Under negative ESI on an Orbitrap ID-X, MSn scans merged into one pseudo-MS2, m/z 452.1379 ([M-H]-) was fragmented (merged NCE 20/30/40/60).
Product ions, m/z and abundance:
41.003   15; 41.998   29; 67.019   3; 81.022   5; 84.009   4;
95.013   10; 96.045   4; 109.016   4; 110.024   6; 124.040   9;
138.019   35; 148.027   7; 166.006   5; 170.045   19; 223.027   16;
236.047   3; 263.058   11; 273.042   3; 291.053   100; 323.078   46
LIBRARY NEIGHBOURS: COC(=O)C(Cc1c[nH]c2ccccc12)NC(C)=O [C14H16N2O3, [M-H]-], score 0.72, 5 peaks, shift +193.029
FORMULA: C24H24ClN3O4
FRAGMENTS: 263.058 C13H12ClN2O2-; 124.040 C6H6NO2-; 95.013 C5H3O2-; 41.998 CNO-; 41.003 C2HO-
SMILES: COC(=O)C(Cc1c[nH]c2ccccc12)NC(=O)C1CC(=O)N(Cc2ccc(Cl)cc2)C1
